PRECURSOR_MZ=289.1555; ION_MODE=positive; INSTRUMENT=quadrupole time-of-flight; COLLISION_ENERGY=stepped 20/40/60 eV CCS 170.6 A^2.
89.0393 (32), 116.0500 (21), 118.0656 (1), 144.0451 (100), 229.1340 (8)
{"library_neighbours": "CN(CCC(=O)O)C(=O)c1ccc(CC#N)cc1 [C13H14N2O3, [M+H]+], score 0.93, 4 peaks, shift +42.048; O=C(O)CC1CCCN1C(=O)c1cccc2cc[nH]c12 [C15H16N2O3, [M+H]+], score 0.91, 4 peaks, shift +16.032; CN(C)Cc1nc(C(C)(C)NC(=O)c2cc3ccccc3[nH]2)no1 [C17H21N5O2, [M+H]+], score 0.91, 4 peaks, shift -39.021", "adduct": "[M+H]+", "neutral_mass": "288.1474", "formula": "C16H20N2O3", "groups": "ester; amide; methoxy; benzene ring; indole", "smiles": "COC(=O)C(CC(C)C)NC(=O)c1cc2ccccc2[nH]1"}
